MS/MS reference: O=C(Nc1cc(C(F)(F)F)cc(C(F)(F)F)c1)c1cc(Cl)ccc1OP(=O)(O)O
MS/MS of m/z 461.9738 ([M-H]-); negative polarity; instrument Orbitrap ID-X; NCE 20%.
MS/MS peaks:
78.9589,1.00 O3P-|232.9407,0.08 C7H3ClO5P-|382.0064,0.14 C14H7F6NO3P-|461.9725,0.79 C15H8ClF6NO5P-
